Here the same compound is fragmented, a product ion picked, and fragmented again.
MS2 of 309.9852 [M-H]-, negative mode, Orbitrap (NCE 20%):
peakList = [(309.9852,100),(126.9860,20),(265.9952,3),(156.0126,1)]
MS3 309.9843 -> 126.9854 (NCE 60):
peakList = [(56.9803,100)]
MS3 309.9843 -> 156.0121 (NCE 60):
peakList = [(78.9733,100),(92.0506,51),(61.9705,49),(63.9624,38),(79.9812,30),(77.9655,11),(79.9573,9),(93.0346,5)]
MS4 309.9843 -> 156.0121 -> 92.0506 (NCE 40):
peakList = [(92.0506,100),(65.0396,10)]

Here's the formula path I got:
C12H8NO5S2- -(C7H5NO3S)-> C5H3O2S-
C12H8NO5S2- -(C6H2O3S)-> C6H6NO2S-
Q: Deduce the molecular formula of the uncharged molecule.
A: C12H9NO5S2
Q: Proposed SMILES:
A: O=C(O)c1ccc(C(=O)NS(=O)(=O)c2ccccc2)s1
